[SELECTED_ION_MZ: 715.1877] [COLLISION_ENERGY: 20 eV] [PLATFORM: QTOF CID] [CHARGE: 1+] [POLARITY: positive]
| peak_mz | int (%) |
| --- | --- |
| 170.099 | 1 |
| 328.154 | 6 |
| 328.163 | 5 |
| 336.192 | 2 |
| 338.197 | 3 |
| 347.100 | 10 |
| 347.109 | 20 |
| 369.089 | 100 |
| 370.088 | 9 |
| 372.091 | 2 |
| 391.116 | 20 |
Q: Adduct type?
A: [2M+Na]+
Q: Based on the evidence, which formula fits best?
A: C17H18N2O4S
Q: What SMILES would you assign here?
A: COCc1nc(C(=O)N2CC(C(=O)O)C(c3ccccc3)C2)cs1
